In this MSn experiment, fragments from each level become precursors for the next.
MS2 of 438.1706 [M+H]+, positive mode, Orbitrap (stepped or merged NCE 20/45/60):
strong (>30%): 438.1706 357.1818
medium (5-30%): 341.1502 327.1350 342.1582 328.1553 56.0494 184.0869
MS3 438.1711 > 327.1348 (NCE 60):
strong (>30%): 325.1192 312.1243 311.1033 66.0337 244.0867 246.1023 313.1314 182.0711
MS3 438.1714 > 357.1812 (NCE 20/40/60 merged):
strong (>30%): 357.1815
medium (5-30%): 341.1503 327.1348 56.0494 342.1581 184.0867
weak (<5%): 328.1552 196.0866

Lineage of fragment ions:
C21H24N7O2S+ -(H3NO2S)-> C21H21N6+
Give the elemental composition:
C21H23N7O2S
What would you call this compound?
Pazopanib
Elucidated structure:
Cc1ccc(Nc2nccc(N(C)c3ccc4c(C)n(C)nc4c3)n2)cc1S(N)(=O)=O
